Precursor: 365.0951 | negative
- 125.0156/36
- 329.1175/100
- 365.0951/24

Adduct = [M+Cl]-
Neutral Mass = 330.1247
Formula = C17H19ClN4O
Fragments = 329.1175 C17H18ClN4O-
Name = 2-(4-CHLOROPHENYL)-N-[2-(PIPERIDIN-1-YL)PYRIMIDIN-5-YL]ACETAMIDE
Smiles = O=C(Cc1ccc(Cl)cc1)Nc1cnc(N2CCCCC2)nc1
Instrument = Orbitrap ID-X
Collision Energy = NCE 15/20/60 merged
